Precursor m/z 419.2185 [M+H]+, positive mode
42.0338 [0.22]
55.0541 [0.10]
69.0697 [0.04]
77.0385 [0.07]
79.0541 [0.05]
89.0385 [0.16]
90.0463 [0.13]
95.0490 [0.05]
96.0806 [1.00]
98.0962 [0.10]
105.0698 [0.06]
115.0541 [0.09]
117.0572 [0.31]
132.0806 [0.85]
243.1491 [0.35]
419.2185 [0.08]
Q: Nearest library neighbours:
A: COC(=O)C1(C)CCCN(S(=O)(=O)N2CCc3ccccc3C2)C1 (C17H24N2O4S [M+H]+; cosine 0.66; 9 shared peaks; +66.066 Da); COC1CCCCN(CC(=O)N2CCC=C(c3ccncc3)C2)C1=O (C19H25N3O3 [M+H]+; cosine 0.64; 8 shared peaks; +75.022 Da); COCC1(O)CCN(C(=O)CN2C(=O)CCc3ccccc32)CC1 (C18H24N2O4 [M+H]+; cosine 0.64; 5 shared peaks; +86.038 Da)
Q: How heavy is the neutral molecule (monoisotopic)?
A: 418.2117
Q: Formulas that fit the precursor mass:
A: C15H27F5N6O2 (-0.8 ppm), C23H26N6O2 (-1.2 ppm), C14H28FN10O2P (-1.5 ppm), C16H31FN8S2 (+3.6 ppm), C22H39ClOS2 (-4.5 ppm); 62 CHNOPSFCl formulas within 5 ppm
Q: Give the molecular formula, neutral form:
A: C23H26N6O2
Q: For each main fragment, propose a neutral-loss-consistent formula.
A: 243.1491 C15H19N2O+, 132.0806 C9H10N+, 117.0572 C8H7N+, 96.0806 C6H10N+, 90.0463 C7H6+, 89.0385 C7H5+, 55.0541 C4H7+, 42.0338 C2H4N+
Q: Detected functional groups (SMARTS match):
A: amide; tertiary amine; benzene ring; piperidine; pyrazole; pyrimidine
Q: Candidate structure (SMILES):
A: Cn1cc(-c2cnc(OC3CCN(CC(=O)N4CCc5ccccc54)CC3)nc2)cn1
Q: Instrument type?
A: Orbitrap ID-X, MSn scans merged into one pseudo-MS2
Q: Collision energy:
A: NCE 15/20/30/40/60 merged
